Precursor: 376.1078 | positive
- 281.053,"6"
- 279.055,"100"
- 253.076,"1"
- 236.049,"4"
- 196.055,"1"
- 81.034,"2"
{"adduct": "[M+H]+", "formula": "C16H17N5O4S", "rdbe": "11", "groups": "amide; imide; urea; thioether; furan", "smiles": "N(C(=O)CSc1nnc(-c2ccoc2C)n1C)C(=O)NCc1ccco1", "instrument": "Bruker timsTOF Pro 2", "collision_energy": "20 eV", "ccs": "191.6"}
